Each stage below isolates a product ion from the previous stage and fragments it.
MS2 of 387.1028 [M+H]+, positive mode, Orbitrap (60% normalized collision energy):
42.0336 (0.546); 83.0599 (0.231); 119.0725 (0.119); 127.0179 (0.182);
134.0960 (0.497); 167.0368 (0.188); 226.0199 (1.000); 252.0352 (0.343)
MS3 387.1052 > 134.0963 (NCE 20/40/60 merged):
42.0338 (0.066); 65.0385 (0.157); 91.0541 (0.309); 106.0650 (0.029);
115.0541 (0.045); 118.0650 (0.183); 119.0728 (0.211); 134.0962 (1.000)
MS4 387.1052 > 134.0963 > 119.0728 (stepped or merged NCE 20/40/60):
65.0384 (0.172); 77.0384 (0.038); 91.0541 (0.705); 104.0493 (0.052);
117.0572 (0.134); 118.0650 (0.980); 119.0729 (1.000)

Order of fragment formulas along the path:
C19H20ClN4OS+ -(C10H8ClN3OS)-> C9H12N+ -(CH3)-> C8H9N+
What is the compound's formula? C19H19ClN4OS. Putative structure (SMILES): Cc1ccc(NC(=O)C(C)Sc2nnc(C)n2-c2cccc(Cl)c2)cc1.
